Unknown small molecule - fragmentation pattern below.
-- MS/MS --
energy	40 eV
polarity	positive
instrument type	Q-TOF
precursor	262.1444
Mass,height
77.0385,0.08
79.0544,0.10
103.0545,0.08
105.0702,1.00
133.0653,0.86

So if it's [M+H-NH3]+, the molecule itself is 262.1444 + 16.0193 = 278.1637 Da.
Taking C15H22N2O3 from the 13 candidates at 10 ppm (+2.3 ppm error, RDBE 6).
The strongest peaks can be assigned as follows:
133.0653 C9H9O+, loss of C6H11NO2
105.0702 C8H9+, loss of C7H11NO3
103.0545 C8H7+, loss of C7H13NO3
77.0385 C6H5+, loss of C9H15NO3; phenyl
Putative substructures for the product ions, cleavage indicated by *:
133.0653 *C(=O)c1cccc(C)c1C
105.0702 *c1cccc(C)c1C
103.0545 *c1cccc(C)c1C
The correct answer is 2-[1-(2,3-dimethylphenyl)-N-(2-methoxyethyl)formamido]propanamide, C15H22N2O3, SMILES COCCN(C(=O)c1cccc(C)c1C)C(C)C(N)=O.
